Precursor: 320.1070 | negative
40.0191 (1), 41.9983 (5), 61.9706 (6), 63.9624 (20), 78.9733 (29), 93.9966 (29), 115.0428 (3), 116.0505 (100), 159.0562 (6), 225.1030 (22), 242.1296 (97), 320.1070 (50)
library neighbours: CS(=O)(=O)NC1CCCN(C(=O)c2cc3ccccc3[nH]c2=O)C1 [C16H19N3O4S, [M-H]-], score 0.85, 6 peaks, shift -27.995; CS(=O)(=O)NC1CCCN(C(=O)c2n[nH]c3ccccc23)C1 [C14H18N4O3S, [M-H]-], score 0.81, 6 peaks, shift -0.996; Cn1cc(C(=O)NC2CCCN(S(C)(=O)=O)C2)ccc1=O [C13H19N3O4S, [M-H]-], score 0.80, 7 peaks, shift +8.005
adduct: [M-H]-
formula: C15H19N3O3S
precursor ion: C15H18N3O3S-
groups: amide, sulfonamide, benzene ring, indole, piperidine
name: N-(1-methanesulfonylpiperidin-3-yl)-1H-indole-2-carboxamide
smiles: CS(=O)(=O)N1CCCC(NC(=O)c2cc3ccccc3[nH]2)C1
instrument: Orbitrap ID-X, MSn scans merged into one pseudo-MS2
collision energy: merged NCE 20/30/40/60
